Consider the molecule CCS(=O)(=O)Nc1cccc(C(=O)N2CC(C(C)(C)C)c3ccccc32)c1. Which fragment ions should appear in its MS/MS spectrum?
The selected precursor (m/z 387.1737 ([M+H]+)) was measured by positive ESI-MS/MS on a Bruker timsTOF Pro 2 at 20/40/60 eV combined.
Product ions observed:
91.043/7 C6H5N+
119.037/10 C7H5NO+
120.045/7 C7H6NO+
212.039/37 C9H10NO3S+
278.155/6 C19H20NO+
293.166/22 C19H21N2O+
294.173/12 C19H22N2O+
387.176/100 C21H27N2O3S+
CCS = 191.9
